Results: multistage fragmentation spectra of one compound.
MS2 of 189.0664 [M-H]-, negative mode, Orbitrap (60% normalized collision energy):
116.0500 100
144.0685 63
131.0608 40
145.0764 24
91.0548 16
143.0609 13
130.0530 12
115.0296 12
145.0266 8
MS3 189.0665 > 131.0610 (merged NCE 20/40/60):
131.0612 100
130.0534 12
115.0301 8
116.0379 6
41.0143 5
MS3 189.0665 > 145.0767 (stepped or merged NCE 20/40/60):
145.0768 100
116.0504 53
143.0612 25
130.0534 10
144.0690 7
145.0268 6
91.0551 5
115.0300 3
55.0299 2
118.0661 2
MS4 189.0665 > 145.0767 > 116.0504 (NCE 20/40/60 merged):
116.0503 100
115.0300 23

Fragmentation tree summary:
C10H9N2O2- -(C2H2O2)-> C8H7N2-
C10H9N2O2- -(CO2)-> C9H9N2- -(CH3N)-> C8H6N-
Q: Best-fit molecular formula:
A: C10H10N2O2
Q: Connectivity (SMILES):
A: Cc1ccc2ncn(CC(=O)O)c2c1
Q: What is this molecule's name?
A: 2-(6-methyl-1H-1,3-benzodiazol-1-yl)acetic acid
